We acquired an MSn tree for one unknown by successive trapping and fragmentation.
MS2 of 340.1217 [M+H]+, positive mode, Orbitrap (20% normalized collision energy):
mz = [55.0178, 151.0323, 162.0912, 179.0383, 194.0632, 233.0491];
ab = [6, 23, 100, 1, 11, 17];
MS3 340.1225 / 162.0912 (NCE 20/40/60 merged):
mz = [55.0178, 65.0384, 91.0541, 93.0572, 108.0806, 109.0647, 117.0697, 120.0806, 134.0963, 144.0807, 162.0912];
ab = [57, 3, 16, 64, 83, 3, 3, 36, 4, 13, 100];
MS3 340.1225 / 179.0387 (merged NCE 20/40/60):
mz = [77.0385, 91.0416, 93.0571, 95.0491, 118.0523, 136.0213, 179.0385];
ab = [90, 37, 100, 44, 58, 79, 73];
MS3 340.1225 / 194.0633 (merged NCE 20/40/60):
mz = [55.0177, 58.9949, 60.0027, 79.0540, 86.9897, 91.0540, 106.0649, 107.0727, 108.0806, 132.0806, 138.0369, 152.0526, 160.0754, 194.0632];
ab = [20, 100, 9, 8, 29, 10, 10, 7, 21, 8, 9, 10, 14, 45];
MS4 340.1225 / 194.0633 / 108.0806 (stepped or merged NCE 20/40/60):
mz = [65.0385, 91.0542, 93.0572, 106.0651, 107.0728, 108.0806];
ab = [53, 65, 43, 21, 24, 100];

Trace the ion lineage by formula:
C17H18N5OS+, minus C7H6N4S gives C10H12NO+
C17H18N5OS+, minus C10H11NO gives C7H7N4S+
C17H18N5OS+, minus C7H6N4 gives C10H12NOS+, minus C3H2OS gives C7H10N+
Question: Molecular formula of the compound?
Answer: C17H17N5OS
Question: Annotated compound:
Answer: N-(3-methylphenyl)-3-[(1-phenyl-1H-tetraazol-5-yl)sulfanyl]propanamide
Question: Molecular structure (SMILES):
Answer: Cc1cccc(NC(=O)CCSc2nnnn2-c2ccccc2)c1
